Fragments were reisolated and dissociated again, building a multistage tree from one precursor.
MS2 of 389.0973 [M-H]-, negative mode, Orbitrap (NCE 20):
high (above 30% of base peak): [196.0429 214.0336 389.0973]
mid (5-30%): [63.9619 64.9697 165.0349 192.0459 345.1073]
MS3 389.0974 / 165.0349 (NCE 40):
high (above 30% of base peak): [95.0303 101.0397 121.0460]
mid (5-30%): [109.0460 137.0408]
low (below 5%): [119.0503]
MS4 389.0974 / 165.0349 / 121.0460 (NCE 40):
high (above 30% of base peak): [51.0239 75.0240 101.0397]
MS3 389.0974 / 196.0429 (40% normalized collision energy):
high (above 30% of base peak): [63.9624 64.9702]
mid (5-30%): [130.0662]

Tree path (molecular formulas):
C19H18FN2O4S-, minus C10H8FNO2 gives C9H10NO2S-
FORMULA	C19H19FN2O4S
NAME	6-fluoro-2-(1,2,3,4-tetrahydroisoquinoline-2-sulfonyl)-1,2,3,4-tetrahydroisoquinoline-8-carboxylic acid
SMILES	O=C(O)c1cc(F)cc2c1CN(S(=O)(=O)N1CCc3ccccc3C1)CC2
